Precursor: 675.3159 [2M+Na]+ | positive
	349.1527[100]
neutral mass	326.1630
formula	C19H22N2O3
fragments	349.1527 C19H22N2NaO3+
instrument	Bruker timsTOF Pro 2
collision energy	40 eV
ccs	274.9
